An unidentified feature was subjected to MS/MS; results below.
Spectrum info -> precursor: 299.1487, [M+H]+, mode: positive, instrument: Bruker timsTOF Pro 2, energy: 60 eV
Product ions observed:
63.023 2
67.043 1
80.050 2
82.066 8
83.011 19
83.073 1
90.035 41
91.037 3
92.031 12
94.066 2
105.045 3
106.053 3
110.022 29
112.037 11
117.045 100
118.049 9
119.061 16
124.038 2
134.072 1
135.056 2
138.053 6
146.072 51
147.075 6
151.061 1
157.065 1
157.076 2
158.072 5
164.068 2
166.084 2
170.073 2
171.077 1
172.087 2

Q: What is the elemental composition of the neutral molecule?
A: C14H17F3N4
Q: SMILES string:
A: Cc1nc(NCC2CCN(CC(F)(F)F)C2)ccc1C#N
